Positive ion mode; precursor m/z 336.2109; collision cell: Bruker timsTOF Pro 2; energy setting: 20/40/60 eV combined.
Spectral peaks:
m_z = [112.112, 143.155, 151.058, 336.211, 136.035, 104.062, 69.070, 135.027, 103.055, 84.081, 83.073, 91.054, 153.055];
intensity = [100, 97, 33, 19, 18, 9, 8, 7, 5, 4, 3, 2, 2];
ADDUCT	[M+H]+
FORMULA	C18H29N3OS
SMILES	CSc1ccc(C(C)NC(=O)N(C)C2CCN(C)CC2C)cc1
NAME	1-(1,3-dimethylpiperidin-4-yl)-1-methyl-3-{1-[4-(methylsulfanyl)phenyl]ethyl}urea
